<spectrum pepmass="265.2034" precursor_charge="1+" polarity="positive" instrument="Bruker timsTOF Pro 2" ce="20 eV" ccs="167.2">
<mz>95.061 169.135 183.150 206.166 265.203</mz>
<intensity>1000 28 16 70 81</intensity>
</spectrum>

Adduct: [M+H]+
Formula: C14H24N4O
Precursor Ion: C14H25N4O+
Fragments: 206.166 C12H20N3+, 95.061 C5H7N2+
Rdbe: 5
Smiles: Cn1cc(CNC(CC(N)=O)C2CCCCC2)cn1
